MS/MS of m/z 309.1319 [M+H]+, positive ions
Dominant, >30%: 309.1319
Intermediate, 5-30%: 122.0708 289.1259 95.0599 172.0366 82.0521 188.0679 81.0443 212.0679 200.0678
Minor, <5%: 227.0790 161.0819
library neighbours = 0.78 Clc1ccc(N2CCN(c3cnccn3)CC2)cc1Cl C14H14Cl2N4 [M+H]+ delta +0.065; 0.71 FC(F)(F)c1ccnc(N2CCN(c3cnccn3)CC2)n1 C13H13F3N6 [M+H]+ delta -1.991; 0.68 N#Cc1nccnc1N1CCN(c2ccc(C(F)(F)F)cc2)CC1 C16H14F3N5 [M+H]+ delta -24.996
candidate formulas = C15H15F3N4 (-0.8 ppm), C11H21ClN4O4 (-1.7 ppm), C12H22ClFN4S (+2.8 ppm), C14H19F3O4 (+3.5 ppm); 19 CHNOPSFCl formulas within 5 ppm
formula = C15H15F3N4
fragments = 289.1259 C15H15F2N4+; 172.0366 C8H5F3N+; 122.0708 C6H8N3+
neutral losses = FH (hydrogen fluoride) to 289.1259
name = 2-{4-[3-(trifluoromethyl)phenyl]piperazin-1-yl}pyrazine
smiles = FC(F)(F)c1cccc(N2CCN(c3cnccn3)CC2)c1
instrument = Orbitrap ID-X
collision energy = stepped or merged NCE 20/45/60
